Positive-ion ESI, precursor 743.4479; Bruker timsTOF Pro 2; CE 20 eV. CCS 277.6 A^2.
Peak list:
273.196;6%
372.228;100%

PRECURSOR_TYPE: [2M+H]+. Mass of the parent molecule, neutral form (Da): 371.2209. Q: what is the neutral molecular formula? C21H29N3O3. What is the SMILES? CC(=O)NCC(=O)N1CCCC2CN(C(=O)c3cccc(C)c3C)CCC21.
